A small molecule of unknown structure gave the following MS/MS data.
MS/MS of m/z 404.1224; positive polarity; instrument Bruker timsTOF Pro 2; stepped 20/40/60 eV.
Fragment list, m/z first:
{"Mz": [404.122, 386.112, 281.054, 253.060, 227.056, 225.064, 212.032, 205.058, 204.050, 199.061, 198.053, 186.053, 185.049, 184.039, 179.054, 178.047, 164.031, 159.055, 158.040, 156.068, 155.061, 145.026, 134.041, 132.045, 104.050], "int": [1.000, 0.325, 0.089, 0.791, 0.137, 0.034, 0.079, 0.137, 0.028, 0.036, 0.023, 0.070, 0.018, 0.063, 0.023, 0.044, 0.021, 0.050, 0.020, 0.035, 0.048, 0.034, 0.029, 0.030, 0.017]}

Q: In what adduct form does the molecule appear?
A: [M+H]+
Q: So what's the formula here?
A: C20H16F3N3O3
Q: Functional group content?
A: amide, methoxy, benzene ring, trifluoromethyl
Q: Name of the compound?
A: N-(2-methoxyphenyl)-6-methyl-4-oxo-1-[2-(trifluoromethyl)phenyl]-1,4-dihydropyridazine-3-carboxamide
Q: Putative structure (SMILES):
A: c1(OC)ccccc1NC(=O)c1nn(-c2ccccc2C(F)(F)F)c(C)cc1=O
